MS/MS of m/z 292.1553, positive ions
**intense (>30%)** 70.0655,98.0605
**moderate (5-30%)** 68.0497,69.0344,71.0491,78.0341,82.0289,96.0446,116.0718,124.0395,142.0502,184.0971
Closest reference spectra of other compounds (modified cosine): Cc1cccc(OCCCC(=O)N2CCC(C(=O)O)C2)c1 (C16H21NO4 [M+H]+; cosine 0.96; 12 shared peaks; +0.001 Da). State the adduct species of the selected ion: [M+H]+. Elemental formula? C16H21NO4. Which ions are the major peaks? 98.0605 C5H8NO+; 96.0446 C5H6NO+; 70.0655 C4H8N+. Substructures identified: carboxylic acid; amide; benzene ring; pyrrolidine. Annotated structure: c1cccc(C)c1OCCCC(=O)N1CCC(C(=O)O)C1. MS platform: Bruker timsTOF Pro 2. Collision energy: 60 eV. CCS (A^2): 170.9.
